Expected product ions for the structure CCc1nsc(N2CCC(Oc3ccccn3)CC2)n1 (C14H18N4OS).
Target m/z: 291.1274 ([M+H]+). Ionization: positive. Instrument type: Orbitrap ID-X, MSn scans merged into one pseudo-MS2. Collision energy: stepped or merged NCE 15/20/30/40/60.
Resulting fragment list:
| Mass | I | ion |
| :-: | :-: | :-: |
| 44.9793 | 3 |  |
| 55.0290 | 11 |  |
| 55.0541 | 4 | C4H7+ |
| 56.0494 | 9 | C3H6N+ |
| 59.9902 | 14 |  |
| 85.0105 | 3 |  |
| 87.0010 | 14 | C2H3N2S+ |
| 87.0262 | 3 |  |
| 88.0214 | 13 |  |
| 96.0442 | 5 | C5H6NO+ |
| 109.0759 | 4 |  |
| 114.0371 | 14 |  |
| 141.0480 | 3 | C6H9N2S+ |
| 142.0432 | 62 | C5H8N3S+ |
| 196.0902 | 100 | C9H14N3S+ |
| 291.1275 | 10 | C14H19N4OS+ |
